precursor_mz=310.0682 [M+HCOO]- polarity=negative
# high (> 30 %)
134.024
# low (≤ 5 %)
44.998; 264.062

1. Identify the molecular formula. C11H11N3O5
2. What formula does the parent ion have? C12H12N3O7-
3. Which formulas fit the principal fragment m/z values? 264.062 C11H10N3O5-, 134.024 C7H4NO2-
4. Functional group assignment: amide, alcohol, furan
5. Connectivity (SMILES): NC(=O)C(O)CNC(=O)c1cc(-c2ccco2)on1
6. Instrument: Orbitrap ID-X
7. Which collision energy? NCE 15
